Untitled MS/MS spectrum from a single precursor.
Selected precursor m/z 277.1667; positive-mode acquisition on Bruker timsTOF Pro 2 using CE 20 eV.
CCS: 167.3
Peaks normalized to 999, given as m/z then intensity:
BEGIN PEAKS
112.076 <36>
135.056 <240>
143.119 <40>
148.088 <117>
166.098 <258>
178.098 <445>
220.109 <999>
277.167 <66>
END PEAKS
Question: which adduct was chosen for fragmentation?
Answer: [M+H]+
Question: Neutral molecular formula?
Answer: C14H20N4O2
Question: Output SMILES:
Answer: CN(CCC(=O)NC1CC1)C(=O)c1n[nH]c2c1CCC2
